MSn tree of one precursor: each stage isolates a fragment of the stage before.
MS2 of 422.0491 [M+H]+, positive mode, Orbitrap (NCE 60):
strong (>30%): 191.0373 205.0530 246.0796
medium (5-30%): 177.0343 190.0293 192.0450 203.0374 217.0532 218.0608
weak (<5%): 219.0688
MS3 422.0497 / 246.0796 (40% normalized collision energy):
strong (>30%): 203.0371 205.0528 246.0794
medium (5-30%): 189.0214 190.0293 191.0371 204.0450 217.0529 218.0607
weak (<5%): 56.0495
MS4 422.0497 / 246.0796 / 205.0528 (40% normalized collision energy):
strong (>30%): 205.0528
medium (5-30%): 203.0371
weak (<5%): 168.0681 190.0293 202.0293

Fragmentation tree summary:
C19H18Cl2N3O2S+, minus C6H5ClO2S gives C13H13ClN3+, minus C2H3N gives C11H10ClN2+
Q: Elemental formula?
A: C19H17Cl2N3O2S
Q: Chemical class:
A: Organoheterocyclic compounds > Diazinanes > Piperazines
Q: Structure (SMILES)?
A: O=S(=O)(c1ccc(Cl)cc1)N1CCN(c2ccnc3cc(Cl)ccc23)CC1
